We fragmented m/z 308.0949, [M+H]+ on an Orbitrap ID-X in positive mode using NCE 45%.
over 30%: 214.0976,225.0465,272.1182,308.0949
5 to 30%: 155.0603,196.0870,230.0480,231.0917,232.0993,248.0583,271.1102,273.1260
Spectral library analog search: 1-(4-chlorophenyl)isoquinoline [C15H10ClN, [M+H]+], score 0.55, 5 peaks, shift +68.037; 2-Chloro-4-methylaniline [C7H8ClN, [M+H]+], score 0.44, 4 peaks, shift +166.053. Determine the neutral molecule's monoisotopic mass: 307.0876. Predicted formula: C18H14ClN3. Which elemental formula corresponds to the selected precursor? C18H15ClN3+. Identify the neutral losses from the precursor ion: Cl (a chlorine radical) to 273.1260; ClH (hydrogen chloride) to 272.1182. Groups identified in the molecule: benzene ring; aryl chloride. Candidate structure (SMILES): Cc1nnc2n1-c1ccccc1C(c1ccc(Cl)cc1)=CC2.
